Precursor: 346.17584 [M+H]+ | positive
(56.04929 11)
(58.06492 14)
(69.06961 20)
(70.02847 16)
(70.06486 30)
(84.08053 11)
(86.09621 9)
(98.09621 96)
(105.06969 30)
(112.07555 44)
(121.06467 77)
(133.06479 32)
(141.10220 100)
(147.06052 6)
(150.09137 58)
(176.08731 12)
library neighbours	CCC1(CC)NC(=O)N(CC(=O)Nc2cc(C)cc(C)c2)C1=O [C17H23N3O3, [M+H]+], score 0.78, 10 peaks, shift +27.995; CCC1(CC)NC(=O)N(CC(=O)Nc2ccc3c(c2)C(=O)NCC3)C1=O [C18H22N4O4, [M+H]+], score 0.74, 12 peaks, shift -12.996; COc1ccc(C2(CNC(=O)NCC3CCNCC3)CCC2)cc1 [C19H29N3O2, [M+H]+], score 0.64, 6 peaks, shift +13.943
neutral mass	345.1689
formula	C18H23N3O4
precursor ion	C18H24N3O4+
fragments	141.10220 C7H13N2O+; 121.06467 C8H9O+; 98.09621 C6H12N+
rdbe	9
smiles	CCC1(CC)NC(=O)N(CC(=O)N2CCc3ccc(O)cc3C2)C1=O
instrument	Orbitrap ID-X
collision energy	NCE 60%
